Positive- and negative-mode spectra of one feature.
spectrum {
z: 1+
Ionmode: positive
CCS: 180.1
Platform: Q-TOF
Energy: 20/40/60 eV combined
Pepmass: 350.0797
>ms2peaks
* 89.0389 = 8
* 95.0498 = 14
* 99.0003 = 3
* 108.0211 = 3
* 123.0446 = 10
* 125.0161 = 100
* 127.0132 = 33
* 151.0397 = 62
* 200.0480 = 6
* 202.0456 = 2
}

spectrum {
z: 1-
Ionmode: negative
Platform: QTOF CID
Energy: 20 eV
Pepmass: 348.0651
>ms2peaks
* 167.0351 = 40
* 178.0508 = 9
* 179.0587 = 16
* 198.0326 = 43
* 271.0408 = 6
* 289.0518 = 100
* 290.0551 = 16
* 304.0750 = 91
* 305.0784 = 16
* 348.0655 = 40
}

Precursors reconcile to 349.0724 from 350.0797 as [M+H]+; 349.0724 from 348.0651 as [M-H]-.
Identify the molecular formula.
C17H16ClNO5
Note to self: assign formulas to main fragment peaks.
from the [M+H]+ precursor, 151.0397 C8H7O3+; 125.0161 C7H6Cl+; 123.0446 C7H7O2+; 95.0498 C6H7O+; 89.0389 C7H5+
Connectivity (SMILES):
COc1ccc(O)c(C(=O)N(CC(=O)O)Cc2ccc(Cl)cc2)c1
